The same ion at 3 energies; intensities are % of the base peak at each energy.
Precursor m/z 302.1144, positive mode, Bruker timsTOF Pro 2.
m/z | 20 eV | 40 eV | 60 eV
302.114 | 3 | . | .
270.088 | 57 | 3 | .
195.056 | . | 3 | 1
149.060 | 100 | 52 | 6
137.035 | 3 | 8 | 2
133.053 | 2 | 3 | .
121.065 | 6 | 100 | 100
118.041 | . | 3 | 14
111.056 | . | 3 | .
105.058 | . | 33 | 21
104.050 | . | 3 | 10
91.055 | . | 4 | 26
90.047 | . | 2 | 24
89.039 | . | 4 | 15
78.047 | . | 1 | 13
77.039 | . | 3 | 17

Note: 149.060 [C9H9O2+] is the top peak at low CE, replaced by 121.065 [C8H9O+] once the energy is high.
ADDUCT: [M+H]+
FRAGMENTS: 270.088 C14H12N3O3+; 149.060 C9H9O2+; 121.065 C8H9O+; 118.041 C6H4N3+; 105.058 C7H7N+; 91.055 C7H7+; 90.047 C7H6+; 89.039 C7H5+
FORMULA: C15H15N3O4
SMILES: COC(=O)c1ccc(CNC(=O)c2ccc(=O)n(C)n2)cc1
